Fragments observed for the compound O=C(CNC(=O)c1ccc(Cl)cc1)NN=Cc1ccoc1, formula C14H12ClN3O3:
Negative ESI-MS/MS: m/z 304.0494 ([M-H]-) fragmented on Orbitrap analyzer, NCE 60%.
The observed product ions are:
  41.9980 | 999 [CNO-]
  71.0245 | 91 [C2H3N2O-]
  81.0452 | 495 [C4H5N2-]
  99.0193 | 282 [C3H3N2O2-]
  109.0401 | 99 [C5H5N2O-]
  111.0000 | 79 [C6H4Cl-]
  120.0447 | 80
  132.0447 | 29
  150.0107 | 590
  166.0057 | 33 [C8H5ClNO-]
  168.0214 | 36 [C8H7ClNO-]
  194.0006 | 199 [C9H5ClNO2-]
